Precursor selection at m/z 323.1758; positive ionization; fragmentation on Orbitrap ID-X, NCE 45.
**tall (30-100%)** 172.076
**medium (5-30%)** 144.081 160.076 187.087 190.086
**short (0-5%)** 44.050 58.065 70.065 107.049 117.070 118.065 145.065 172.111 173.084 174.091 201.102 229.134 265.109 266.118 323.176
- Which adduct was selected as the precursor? [M+H]+
- Which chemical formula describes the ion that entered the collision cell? C20H23N2O2+
- For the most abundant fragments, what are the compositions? 172.076 C11H10NO+, 160.076 C10H10NO+, 144.081 C10H10N+
- Propose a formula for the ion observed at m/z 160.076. C10H10NO+
- Elemental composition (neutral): C20H22N2O2
- Sum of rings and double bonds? 11
- Output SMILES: Cc1ccc2[nH]c(CNCCCOc3ccccc3)cc(=O)c2c1
